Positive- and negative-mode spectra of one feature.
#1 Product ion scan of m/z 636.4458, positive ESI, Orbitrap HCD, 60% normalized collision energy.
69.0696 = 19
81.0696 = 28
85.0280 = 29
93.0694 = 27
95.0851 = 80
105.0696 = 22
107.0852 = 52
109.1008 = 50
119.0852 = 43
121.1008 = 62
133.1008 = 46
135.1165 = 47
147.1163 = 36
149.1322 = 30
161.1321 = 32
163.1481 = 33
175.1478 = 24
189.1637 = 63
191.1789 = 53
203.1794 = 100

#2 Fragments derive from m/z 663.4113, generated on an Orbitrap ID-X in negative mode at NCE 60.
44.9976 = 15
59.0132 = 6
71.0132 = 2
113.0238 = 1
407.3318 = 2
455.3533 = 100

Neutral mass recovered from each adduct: 618.4120 from 636.4458 as [M+NH4]+, 618.4131 from 663.4113 as [M+HCOO]-.
- what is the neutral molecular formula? C36H58O8
- Give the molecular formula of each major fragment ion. from the [M+HCOO]- precursor, 455.3533 C30H47O3-; 59.0132 C2H3O2-; 44.9976 CHO2-
- Is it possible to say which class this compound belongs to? Lipids and lipid-like molecules > Prenol lipids
- SMILES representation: CC1(C)CCC2(C(=O)OC3OC(CO)C(O)C(O)C3O)CCC3(C)C(=CCC4C5(C)CCC(O)C(C)(C)C5CCC43C)C2C1
- Known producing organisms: Panax japonicus, Hemsleya macrosperma, Hemsleya graciliflora, Hemsleya chinensis and others
